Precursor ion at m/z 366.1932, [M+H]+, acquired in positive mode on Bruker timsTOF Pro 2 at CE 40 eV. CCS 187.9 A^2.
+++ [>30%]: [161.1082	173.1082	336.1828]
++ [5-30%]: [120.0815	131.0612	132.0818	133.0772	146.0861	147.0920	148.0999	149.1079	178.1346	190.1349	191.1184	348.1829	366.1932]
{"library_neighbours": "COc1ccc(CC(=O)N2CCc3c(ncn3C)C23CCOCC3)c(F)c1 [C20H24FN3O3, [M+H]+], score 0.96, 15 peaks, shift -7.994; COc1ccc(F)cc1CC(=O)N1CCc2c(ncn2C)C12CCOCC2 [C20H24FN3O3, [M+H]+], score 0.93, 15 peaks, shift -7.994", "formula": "C20H23N5O2", "precursor_ion": "C20H24N5O2+", "smiles": "Cn1cnc2c1CCN(C(=O)Cc1ccc3cn[nH]c3c1)C21CCOCC1"}
